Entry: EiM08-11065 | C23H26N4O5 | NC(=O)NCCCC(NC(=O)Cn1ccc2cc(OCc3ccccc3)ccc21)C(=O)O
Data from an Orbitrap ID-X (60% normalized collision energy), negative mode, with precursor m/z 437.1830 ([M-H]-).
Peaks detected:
# abundant (over 30%)
131.0814, 144.0442
# less abundant (5 to 30%)
131.0365, 132.0443
# low abundance (up to 5%)
41.9979 [CNO-], 147.0314
